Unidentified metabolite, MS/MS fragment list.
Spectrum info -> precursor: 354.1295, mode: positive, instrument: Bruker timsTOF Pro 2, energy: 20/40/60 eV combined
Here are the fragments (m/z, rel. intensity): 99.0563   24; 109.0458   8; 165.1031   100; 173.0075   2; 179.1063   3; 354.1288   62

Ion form [M+H]+; neutral M computed as 354.1295 - 1.0073 = 353.1222.
Neutral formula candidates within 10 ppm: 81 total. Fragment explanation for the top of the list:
C11H15F4N7O2 -0.3 ppm, 100%
C14H14F3N7O +2.9 ppm, 100%
C16H20FN3O3S +3.6 ppm, 100%
Tie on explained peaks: C16H20FN3O3S vs C11H15F4N7O2. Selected C16H20FN3O3S at +3.6 ppm, RDBE 8.
Fragments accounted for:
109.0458 C7H6F+, loss of C9H15N3O3S; fluorobenzyl
99.0563 C4H7N2O+, loss of C12H14FNO2S
Spectrum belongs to 3-fluoro-4-methyl-N-[(1S,3R)-3-[(5-methyl-1,3,4-oxadiazol-2-yl)methyl]cyclopentyl]benzene-1-sulfonamide (C16H20FN3O3S); structure given as Cc1nnc(CC2CCC(NS(=O)(=O)c3ccc(C)c(F)c3)C2)o1.
